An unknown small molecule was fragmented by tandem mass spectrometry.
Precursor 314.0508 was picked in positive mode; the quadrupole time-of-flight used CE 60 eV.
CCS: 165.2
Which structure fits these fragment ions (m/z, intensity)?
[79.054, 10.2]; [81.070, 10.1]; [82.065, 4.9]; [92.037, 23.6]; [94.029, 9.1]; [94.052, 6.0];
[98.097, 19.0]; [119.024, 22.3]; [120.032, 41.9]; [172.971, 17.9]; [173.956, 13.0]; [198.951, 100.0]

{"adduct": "[M+H]+", "formula": "C12H16BrN3O2", "smiles": "CC(O)C1CCN(C(=O)Nc2ccncc2Br)C1", "name": "N-(3-bromopyridin-4-yl)-3-(1-hydroxyethyl)pyrrolidine-1-carboxamide"}
